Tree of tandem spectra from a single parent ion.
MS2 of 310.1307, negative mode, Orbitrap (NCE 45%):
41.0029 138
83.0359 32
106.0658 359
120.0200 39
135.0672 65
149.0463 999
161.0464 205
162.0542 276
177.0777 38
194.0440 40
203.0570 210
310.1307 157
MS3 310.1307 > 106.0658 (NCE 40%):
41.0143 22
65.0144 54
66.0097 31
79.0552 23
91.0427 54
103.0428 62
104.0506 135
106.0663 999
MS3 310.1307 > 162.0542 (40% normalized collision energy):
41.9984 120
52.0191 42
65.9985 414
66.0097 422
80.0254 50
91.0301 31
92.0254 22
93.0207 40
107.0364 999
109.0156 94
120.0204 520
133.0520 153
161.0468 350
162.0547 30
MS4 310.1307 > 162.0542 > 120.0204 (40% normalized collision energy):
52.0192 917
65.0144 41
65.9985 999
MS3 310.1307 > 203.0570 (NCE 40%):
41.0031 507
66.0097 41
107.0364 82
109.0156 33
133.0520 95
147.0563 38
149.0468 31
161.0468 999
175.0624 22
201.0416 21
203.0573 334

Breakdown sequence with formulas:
C16H16N5O2- -(C9H8N4O2)-> C7H8N-
C16H16N5O2- -(C9H10NO)-> C7H6N4O- -(C2H4N)-> C5H2N3O-
C16H16N5O2- -(C7H9N)-> C9H7N4O2-
{"adduct": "[M-H]-", "formula": "C16H17N5O2", "smiles": "c1(=O)c(CCC(=O)Nc2ccc(C)cc2)c(C)nc2nc[nH]n12"}
